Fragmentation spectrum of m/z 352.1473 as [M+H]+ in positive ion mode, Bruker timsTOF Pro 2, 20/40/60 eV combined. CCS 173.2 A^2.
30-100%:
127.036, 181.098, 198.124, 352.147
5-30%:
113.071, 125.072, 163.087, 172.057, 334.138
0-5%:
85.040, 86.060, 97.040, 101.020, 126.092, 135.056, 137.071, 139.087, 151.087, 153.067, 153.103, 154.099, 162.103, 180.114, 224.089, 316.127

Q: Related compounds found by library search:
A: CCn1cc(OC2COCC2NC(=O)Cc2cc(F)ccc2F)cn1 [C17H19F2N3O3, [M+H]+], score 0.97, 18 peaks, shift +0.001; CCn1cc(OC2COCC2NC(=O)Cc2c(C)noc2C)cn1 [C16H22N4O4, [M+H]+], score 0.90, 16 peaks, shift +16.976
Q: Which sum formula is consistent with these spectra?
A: C17H19F2N3O3
Q: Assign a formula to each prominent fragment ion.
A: 198.124 C9H16N3O2+, 127.036 C7H5F2+, 113.071 C5H9N2O+
Q: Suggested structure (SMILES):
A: CCn1cc(OC2COCC2NC(=O)Cc2cccc(F)c2F)cn1
Q: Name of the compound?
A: 2-(2,3-difluorophenyl)-N-[(3S,4S)-4-[(1-ethyl-1H-pyrazol-4-yl)oxy]oxolan-3-yl]acetamide
